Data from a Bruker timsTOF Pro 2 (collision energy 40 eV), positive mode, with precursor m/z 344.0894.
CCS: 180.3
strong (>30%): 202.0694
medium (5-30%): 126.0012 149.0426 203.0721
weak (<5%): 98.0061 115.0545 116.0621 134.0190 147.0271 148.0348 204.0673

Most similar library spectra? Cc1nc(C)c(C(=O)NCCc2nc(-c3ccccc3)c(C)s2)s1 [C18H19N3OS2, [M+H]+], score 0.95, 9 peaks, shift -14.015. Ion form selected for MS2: [M+H]+. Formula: C17H17N3OS2. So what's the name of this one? 4-methyl-N-[2-(5-methyl-4-phenyl-1,3-thiazol-2-yl)ethyl]-1,3-thiazole-5-carboxamide. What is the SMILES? C(=O)(NCCc1nc(-c2ccccc2)c(C)s1)c1scnc1C.
